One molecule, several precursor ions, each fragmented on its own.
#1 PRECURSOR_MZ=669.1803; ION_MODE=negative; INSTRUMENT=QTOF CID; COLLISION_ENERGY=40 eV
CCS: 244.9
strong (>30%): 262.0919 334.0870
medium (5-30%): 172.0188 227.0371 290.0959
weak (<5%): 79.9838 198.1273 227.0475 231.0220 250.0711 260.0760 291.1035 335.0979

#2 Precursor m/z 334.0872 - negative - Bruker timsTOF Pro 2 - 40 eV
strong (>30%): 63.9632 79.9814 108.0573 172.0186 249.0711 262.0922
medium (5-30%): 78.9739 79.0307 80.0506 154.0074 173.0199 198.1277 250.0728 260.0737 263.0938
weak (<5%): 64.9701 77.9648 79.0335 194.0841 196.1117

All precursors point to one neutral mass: 335.0938 from 669.1803 as [2M-H]-; 335.0945 from 334.0872 as [M-H]-.
{"formula": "C15H17N3O4S", "fragments": "from the [M-H]- precursor, 172.0186 C5H6N3O2S-; 108.0573 C5H6N3-; 79.9814 H2NO2S-; 78.9739 HNO2S-; 63.9632 O2S-", "smiles": "CC(C)c1ccc(C(=O)O)cc1S(=O)(=O)NCc1cccnn1"}
